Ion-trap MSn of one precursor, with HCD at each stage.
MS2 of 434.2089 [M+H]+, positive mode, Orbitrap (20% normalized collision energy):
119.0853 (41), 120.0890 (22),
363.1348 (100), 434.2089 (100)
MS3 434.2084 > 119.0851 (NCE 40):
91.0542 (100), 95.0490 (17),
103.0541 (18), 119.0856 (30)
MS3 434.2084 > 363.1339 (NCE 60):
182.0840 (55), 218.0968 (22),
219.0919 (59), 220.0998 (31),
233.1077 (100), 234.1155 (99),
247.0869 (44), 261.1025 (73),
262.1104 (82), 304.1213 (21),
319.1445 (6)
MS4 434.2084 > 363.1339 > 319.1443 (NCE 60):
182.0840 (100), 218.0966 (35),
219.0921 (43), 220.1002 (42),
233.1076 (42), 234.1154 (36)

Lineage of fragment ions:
C25H28N3O4+ -(C4H9N)-> C21H19N2O4+ -(CO2)-> C20H19N2O2+
FORMULA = C25H27N3O4
CLASS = Camptothecins
NAME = Belotecan
SMILES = CCC1(O)C(=O)OCc2c1cc1n(c2=O)Cc2c-1nc1ccccc1c2CCNC(C)C
